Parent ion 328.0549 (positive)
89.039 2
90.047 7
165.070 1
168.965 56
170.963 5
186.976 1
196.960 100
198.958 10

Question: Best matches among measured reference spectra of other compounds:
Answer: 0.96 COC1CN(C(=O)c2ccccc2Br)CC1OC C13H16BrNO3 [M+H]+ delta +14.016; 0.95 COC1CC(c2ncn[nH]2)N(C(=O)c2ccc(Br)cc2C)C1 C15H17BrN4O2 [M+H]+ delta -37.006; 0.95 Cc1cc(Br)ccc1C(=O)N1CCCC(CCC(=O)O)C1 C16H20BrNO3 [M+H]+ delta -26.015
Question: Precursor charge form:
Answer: [M+H]+
Question: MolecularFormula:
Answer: C14H18BrNO3
Question: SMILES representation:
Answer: Cc1cc(Br)cc(C(=O)N2CC(CO)OCC2C)c1
Question: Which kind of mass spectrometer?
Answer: Bruker timsTOF Pro 2
Question: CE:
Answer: 40 eV
Question: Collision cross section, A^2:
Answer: 169.0
